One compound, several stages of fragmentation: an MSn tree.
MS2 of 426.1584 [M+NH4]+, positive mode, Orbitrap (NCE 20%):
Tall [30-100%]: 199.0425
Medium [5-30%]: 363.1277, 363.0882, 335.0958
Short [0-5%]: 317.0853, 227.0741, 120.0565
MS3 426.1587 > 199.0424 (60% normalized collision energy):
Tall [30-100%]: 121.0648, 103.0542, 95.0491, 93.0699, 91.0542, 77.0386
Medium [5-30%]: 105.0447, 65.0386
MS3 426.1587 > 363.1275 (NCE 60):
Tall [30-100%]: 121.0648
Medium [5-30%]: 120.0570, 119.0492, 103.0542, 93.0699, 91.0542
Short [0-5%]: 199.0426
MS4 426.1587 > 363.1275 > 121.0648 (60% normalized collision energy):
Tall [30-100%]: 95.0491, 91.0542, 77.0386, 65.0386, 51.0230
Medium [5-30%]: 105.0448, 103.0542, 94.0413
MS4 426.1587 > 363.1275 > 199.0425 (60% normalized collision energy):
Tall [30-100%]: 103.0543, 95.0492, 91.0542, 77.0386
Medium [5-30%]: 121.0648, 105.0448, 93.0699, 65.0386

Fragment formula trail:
C20H28NO7S+ -(C11H17NO4)-> C9H11O3S+
C20H28NO7S+ -(CH5NO2)-> C19H23O5S+ -(C11H14O4S)-> C8H9O+
C20H28NO7S+ -(CH5NO2)-> C19H23O5S+ -(C10H12O2)-> C9H11O3S+
FORMULA: C20H24O7S
SMILES: CCOC(Cc1ccc(OCCc2ccc(OS(C)(=O)=O)cc2)cc1)C(=O)O
NAME: Tesaglitazar
